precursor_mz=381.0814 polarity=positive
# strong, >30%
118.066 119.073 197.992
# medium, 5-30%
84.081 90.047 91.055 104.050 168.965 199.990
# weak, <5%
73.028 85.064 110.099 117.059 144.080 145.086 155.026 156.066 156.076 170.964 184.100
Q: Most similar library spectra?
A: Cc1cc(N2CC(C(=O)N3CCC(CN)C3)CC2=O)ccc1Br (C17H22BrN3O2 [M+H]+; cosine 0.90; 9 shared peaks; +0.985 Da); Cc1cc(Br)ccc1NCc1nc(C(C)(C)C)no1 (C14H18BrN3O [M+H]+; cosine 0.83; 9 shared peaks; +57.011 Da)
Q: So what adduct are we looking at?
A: [M+H]+
Q: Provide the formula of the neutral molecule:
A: C17H21BrN2O3
Q: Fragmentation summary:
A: 197.992 C8H9BrN+, 119.073 C8H9N+, 118.066 C8H8N+
Q: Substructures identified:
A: amide, lactam, alcohol, benzene ring, pyrrolidine, aryl bromide
Q: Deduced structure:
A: Cc1cc(N2CC(C(=O)N3CCC(C)(O)C3)CC2=O)ccc1Br
Q: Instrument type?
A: Bruker timsTOF Pro 2
Q: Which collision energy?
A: 60 eV
Q: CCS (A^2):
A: 186.7
